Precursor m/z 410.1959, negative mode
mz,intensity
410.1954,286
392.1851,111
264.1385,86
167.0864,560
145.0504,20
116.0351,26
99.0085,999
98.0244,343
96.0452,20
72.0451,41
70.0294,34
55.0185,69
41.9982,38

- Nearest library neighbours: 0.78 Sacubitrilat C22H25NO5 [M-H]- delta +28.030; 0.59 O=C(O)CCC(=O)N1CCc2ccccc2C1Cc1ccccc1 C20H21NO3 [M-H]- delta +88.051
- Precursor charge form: [M-H]-
- What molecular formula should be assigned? C24H29NO5
- Write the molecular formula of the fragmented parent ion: C24H28NO5-
- Are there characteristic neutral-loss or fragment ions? 41.9982 = cyanate
- Into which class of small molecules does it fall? Benzene and substituted derivatives / Biphenyls and derivatives
- Best-matching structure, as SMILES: CCOC(=O)C(C)CC(Cc1ccc(-c2ccccc2)cc1)NC(=O)CCC(=O)O
- Any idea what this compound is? Sacubitril
- Instrument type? Orbitrap ID-X
- CE: NCE 20/30/60 merged
